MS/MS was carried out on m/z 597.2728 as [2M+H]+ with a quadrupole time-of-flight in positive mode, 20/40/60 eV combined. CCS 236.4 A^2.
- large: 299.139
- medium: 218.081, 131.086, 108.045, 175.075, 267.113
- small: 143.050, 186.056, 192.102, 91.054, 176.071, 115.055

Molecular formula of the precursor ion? C34H37N4O6+
Molecular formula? C17H18N2O3
Rings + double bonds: 10
Does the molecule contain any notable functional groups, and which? ester; amide; methoxy; benzene ring
Give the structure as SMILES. COC(=O)c1cccc2c1CCN(C(=O)c1c[nH]cc1C)C2
